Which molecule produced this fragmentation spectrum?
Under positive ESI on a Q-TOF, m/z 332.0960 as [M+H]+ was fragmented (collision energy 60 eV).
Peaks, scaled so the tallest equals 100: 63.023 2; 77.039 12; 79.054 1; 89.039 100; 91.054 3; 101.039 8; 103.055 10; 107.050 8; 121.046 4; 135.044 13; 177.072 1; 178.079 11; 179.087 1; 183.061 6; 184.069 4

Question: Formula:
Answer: C17H17NO4S
Question: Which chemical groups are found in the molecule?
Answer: amide; alcohol; benzene ring
Question: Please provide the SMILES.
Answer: CN(C(=O)c1cccc(CO)c1)C1CS(=O)(=O)c2ccccc21
